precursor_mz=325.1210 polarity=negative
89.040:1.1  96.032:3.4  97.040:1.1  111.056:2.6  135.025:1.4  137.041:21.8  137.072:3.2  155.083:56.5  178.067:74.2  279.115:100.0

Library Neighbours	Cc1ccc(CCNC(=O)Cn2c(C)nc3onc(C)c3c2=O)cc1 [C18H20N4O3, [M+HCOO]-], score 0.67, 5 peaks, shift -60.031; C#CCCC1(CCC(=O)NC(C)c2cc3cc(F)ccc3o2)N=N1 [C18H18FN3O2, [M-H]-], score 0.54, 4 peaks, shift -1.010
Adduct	[M+HCOO]-
Candidate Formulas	C14H17FN2O3 (+1.7 ppm), C12H22FO4P (-4.2 ppm), C17H16N2O2 (+5.8 ppm), C14H20ClF3 (+8.0 ppm); 24 CHNOPSFCl formulas within 10 ppm
Formula	C14H17FN2O3
Smiles	CC(O)CNC(=O)NC(C)c1cc2cccc(F)c2o1
Instrument	Bruker timsTOF Pro 2
Collision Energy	stepped 20/40/60 eV
Ccs	188.8
